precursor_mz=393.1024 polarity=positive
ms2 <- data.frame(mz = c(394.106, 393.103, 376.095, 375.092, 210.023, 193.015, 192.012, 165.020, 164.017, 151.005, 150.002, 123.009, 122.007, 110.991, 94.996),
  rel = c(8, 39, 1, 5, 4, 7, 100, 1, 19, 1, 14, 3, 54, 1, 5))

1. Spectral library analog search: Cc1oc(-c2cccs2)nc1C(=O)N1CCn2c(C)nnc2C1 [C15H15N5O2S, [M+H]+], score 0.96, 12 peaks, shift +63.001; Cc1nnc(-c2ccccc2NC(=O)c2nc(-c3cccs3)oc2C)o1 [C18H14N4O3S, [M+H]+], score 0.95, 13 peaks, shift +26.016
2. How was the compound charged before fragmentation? [M+H]+
3. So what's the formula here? C20H16N4O3S
4. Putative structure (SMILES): Cc1cc(Oc2ncccn2)ccc1NC(=O)c1nc(-c2cccs2)oc1C
5. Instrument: Bruker timsTOF Pro 2
6. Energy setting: stepped 20/40/60 eV
7. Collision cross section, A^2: 202.1
